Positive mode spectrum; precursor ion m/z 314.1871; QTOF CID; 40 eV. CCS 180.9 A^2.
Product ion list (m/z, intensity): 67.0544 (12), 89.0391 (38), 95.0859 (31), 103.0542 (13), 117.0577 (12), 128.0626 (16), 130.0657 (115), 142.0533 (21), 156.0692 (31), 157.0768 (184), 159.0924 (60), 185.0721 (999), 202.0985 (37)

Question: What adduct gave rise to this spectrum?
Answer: [M+H]+
Question: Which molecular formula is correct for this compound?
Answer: C18H23N3O2
Question: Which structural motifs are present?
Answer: amide, benzene ring, pyrazole
Question: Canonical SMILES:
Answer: c1(C)cc(C(=O)NCC2(C)CCCCO2)ccc1-n1cccn1
Question: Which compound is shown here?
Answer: 3-methyl-N-[(2-methyloxan-2-yl)methyl]-4-(1H-pyrazol-1-yl)benzamide
